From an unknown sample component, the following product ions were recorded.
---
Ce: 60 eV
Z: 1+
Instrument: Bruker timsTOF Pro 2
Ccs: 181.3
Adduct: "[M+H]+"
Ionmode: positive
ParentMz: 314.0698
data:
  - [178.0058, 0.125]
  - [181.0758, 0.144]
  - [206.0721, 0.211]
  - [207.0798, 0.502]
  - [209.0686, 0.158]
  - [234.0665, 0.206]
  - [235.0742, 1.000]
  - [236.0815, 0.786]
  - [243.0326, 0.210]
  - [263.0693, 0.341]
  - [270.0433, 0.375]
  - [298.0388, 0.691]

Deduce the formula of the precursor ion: C16H13ClN3O2+. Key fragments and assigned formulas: 298.0388 C15H9ClN3O2+, 270.0433 C14H9ClN3O+, 263.0693 C15H9N3O2+, 236.0815 C14H10N3O+, 234.0665 C14H8N3O+. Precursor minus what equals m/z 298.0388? CH4. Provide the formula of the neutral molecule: C16H12ClN3O2. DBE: 12. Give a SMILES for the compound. COc1ccc(C=Cc2nc3cnccc3c(=O)[nH]2)cc1Cl. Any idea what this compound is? 2-[2-(3-chloro-4-methoxyphenyl)ethenyl]-3H,4H-pyrido[3,4-d]pyrimidin-4-one.
